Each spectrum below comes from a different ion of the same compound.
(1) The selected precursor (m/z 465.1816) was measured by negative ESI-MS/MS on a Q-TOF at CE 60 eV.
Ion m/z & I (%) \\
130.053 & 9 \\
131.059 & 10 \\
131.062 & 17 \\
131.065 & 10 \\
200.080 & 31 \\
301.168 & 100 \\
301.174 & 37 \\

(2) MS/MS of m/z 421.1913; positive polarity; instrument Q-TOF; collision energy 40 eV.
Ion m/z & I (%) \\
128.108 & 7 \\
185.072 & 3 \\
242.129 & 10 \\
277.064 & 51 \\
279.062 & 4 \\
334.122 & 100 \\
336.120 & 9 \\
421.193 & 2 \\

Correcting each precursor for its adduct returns 420.1834 from 465.1816 as [M+HCOO]-; 420.1840 from 421.1913 as [M+H]+.
So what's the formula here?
C20H28N4O4S
Peak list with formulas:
from the [M+HCOO]- precursor, 301.168 C16H21N4O2-; 131.062 C8H7N2-; 130.053 C8H6N2-
Which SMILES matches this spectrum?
Cc1nc2cc(C(=O)NC(C)CN3CCOCC3)ccc2n1C1CCS(=O)(=O)C1
